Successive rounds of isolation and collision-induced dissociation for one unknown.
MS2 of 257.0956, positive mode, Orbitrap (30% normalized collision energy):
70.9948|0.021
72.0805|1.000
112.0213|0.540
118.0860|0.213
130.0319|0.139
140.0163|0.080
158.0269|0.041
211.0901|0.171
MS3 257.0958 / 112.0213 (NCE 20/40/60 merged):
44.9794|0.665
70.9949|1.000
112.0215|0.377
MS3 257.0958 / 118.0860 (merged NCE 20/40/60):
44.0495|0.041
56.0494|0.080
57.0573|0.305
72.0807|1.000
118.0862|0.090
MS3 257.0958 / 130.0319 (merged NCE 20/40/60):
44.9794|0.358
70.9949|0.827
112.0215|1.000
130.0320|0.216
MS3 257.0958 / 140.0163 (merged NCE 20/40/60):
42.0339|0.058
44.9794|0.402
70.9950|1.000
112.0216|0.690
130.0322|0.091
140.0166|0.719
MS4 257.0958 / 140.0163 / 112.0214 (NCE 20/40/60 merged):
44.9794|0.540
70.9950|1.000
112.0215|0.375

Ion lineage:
C11H17N2O3S+, minus C6H11NO3 gives C5H6NS+
C11H17N2O3S+, minus C6H5NOS gives C5H12NO2+
C11H17N2O3S+, minus C5H11NO2 gives C6H6NOS+, minus CO gives C5H6NS+
In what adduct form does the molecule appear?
[M+H]+
Top-ranked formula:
C11H16N2O3S
Structure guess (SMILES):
CCC(C(=O)O)N(C)C(=O)Cc1csc(C)n1
